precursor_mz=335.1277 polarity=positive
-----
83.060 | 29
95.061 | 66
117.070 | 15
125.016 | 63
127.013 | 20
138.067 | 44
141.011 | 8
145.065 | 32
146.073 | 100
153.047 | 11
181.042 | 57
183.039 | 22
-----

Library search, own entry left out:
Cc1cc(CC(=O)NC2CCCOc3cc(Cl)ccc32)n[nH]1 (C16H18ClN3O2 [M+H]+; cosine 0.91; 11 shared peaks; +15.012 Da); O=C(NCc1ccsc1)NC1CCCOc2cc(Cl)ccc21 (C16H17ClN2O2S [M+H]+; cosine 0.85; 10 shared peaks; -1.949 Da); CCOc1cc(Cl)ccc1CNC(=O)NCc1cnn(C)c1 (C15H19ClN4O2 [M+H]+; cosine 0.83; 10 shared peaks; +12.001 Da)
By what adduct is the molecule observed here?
[M+H]+
Neutral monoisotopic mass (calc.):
334.1197
Formula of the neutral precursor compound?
C16H19ClN4O2
What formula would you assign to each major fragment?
181.042 C10H10ClO+; 153.047 C9H10Cl+; 145.065 C10H9O+; 138.067 C6H8N3O+; 125.016 C7H6Cl+; 117.070 C9H9+; 95.061 C5H7N2+; 83.060 C4H7N2+
Are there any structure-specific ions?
125.016 = chlorobenzyl
What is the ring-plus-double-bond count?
9
Which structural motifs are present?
urea; benzene ring; pyrazole; aryl chloride
Compound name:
1-(8-chloro-2,3,4,5-tetrahydro-1-benzoxepin-5-yl)-3-[(1-methyl-1H-pyrazol-4-yl)methyl]urea
Propose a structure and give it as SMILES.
n1cc(CNC(=O)NC2CCCOc3cc(Cl)ccc32)cn1C
MS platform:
Bruker timsTOF Pro 2
CE:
40 eV
Collision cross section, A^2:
171.8
